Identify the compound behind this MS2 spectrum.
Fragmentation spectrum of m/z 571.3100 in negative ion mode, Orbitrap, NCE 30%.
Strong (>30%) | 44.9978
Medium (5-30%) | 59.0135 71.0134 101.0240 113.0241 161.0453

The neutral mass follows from [M+HCOO]- as 571.3100 - 44.9982 = 526.3118 Da.
81 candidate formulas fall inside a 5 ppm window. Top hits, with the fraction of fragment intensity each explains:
C26H45F3O7 +0.1 ppm, 100%
C32H46O4S +0.2 ppm, 100%
C24H42N6O7 +0.6 ppm, 100%
C28H46O9 -4.5 ppm, 100%
Fragment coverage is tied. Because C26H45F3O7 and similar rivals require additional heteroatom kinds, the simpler C28H46O9 is chosen (-4.5 ppm; RDBE 6).
Working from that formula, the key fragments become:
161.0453 C6H9O5-, loss of C23H38O6
113.0241 C5H5O3-, loss of C24H42O8; hexuronic-acid or hexose ring fragment
101.0240 C4H5O3-, loss of C25H42O8
71.0134 C3H3O2-, loss of C26H44O9
59.0135 C2H3O2-, loss of C27H44O9; acetate or sugar cross-ring ion
44.9978 CHO2-, loss of C28H46O9
With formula C28H46O9, the structure that explains the spectrum is CC(=O)OC(COC1OC(CO)C(O)C(O)C1O)C1(C)C=C2CCC3C(C)(C)C(O)CCC3(C)C2CC1.
